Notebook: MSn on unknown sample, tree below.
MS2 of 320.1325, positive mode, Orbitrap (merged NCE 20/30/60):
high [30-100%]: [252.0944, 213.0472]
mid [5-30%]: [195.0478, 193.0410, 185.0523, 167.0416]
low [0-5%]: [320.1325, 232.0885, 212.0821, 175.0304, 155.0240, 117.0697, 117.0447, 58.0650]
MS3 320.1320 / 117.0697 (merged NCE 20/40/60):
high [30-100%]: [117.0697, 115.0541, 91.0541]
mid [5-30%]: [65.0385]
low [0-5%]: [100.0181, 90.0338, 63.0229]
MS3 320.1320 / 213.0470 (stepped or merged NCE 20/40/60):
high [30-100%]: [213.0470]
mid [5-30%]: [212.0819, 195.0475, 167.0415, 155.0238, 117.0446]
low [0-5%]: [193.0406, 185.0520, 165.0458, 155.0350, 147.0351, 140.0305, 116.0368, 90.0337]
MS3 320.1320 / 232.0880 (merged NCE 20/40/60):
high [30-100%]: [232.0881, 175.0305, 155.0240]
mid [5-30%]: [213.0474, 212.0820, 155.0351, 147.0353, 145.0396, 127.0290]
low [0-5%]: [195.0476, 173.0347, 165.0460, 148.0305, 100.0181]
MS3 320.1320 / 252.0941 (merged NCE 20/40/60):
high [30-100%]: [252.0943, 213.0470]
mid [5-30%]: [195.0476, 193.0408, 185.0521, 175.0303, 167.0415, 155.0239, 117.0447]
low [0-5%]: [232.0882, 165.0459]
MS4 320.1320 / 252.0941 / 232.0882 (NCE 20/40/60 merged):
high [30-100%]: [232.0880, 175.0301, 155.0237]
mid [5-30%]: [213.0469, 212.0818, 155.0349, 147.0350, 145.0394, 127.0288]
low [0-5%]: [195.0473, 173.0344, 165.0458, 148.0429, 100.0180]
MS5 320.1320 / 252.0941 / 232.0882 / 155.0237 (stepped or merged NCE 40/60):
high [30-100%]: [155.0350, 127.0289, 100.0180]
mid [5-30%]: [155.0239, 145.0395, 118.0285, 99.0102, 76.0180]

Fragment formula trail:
C15H16F2N5O+, minus C3H10FN3 gives C12H6FN2O+
C15H16F2N5O+, minus C3H5FN2 gives C12H11FN3O+
C15H16F2N5O+, minus C3H4N2 gives C12H12F2N3O+, minus FH gives C12H11FN3O+, minus C3H8FN gives C9H3N2O+
- What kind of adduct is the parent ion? [M+H]+
- What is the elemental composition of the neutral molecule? C15H15F2N5O
- Resolved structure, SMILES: CN(CCn1cccn1)C(=O)c1cccc2[nH]c(C(F)F)nc12
